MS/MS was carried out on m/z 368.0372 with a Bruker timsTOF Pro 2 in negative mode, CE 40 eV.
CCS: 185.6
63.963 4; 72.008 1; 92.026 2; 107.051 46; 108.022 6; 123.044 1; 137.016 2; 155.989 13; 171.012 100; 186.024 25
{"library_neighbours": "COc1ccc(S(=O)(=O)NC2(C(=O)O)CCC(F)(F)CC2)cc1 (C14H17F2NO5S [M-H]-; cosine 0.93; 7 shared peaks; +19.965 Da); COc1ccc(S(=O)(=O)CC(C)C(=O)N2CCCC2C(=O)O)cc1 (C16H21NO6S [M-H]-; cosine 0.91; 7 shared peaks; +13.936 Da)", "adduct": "[M-H]-", "neutral_mass": "369.0438", "candidate_formulas": "C14H10ClF2N5O3 (+1.2 ppm), C16H16ClNO5S (+1.9 ppm), C10H11F4N7S2 (-2.4 ppm), C8H21Cl2N5O3S2 (-4.9 ppm), C11H14ClF2N5O3S (-7.9 ppm); 150 CHNOPSFCl formulas within 10 ppm", "formula": "C16H16ClNO5S", "fragments": "186.024 C7H8NO3S-, 171.012 C7H7O3S-, 107.051 C7H7O-, 63.963 O2S-", "smiles": "C(=O)(O)C(Cc1ccc(Cl)cc1)NS(=O)(=O)c1ccc(OC)cc1"}
